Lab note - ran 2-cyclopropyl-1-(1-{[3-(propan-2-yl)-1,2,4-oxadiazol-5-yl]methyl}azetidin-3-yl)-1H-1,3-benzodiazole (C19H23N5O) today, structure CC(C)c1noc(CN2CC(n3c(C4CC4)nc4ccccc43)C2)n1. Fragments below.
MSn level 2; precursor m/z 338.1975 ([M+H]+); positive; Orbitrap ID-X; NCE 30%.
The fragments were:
42.034 ... 5 C2H4N+, 55.029 ... 38 C2H3N2+, 56.049 ... 40 C3H6N+, 68.049 ... 11 C4H6N+, 81.045 ... 4 C4H5N2+, 83.060 ... 5 C4H7N2+, 97.076 ... 68 C5H9N2+, 109.076 ... 4 C6H9N2+, 110.071 ... 76 C5H8N3+, 111.055 ... 52 C5H7N2O+, 138.066 ... 15 C6H8N3O+, 152.118 ... 3 C8H14N3+, 180.113 ... 100 C9H14N3O+, 185.107 ... 16 C12H13N2+, 226.134 ... 3 C14H16N3+, 338.198 ... 72 C19H24N5O+.
